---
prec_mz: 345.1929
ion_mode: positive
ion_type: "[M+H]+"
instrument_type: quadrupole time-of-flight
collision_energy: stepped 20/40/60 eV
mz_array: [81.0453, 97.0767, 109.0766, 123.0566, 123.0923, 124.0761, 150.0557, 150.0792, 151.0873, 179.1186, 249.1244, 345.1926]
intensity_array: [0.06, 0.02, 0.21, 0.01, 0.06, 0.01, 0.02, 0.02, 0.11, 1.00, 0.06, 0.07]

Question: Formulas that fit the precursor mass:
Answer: C18H24N4O3 (+2.3 ppm), C9H29N8O2PS (-4.5 ppm), C11H21FN10O2 (+6.8 ppm), C16H23F3N4O (+9.4 ppm); 41 CHNOPSFCl formulas within 10 ppm
Question: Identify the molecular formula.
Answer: C18H24N4O3
Question: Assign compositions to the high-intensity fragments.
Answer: 249.1244 C13H17N2O3+, 179.1186 C10H15N2O+, 151.0873 C8H11N2O+, 123.0923 C7H11N2+, 109.0766 C6H9N2+, 81.0453 C4H5N2+
Question: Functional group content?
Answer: amide; pyrazole
Question: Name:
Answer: rac-N-[(2R,3S)-2-(1-ethyl-1H-pyrazol-4-yl)oxan-3-yl]-4,5,6,7-tetrahydro-1,2-benzoxazole-3-carboxamide
Question: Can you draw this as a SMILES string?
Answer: C(=O)(NC1CCCOC1c1cnn(CC)c1)c1noc2c1CCCC2
